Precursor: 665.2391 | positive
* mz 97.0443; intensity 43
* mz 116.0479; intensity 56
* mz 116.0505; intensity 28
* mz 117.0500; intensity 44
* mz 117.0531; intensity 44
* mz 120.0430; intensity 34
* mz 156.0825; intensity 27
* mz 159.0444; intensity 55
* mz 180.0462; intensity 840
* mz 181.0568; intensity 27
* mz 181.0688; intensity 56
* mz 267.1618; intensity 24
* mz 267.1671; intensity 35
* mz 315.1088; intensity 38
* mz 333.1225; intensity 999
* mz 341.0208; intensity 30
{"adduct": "[2M+H]+", "formula": "C15H16F4N2O2", "groups": "amide; benzene ring; piperidine; trifluoromethyl; aryl fluoride", "smiles": "CC(=O)Nc1ccc(F)c(C(=O)N2CCCC(C(F)(F)F)C2)c1", "instrument": "Bruker timsTOF Pro 2", "collision_energy": "60 eV", "ccs": "233.2"}
